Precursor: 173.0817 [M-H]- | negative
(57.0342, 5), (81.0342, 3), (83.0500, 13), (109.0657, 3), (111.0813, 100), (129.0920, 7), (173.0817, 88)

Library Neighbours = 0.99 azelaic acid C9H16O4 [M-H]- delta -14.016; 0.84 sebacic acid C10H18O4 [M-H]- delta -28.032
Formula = C8H14O4
Precursor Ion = C8H13O4-
Fragments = 129.0920 C7H13O2-, 111.0813 C7H11O-, 83.0500 C5H7O-
Np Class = Fatty acids / Fatty Acids and Conjugates / Dicarboxylic acids
Name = Octanedioic acid
Smiles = O=C(O)CCCCCCC(=O)O
Reported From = Stellaria dichotoma, Rhodiola sacra, Trichosanthes tricuspidata, Trichosanthes kirilowii
Instrument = Orbitrap ID-X
Collision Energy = stepped or merged NCE 20/30/60
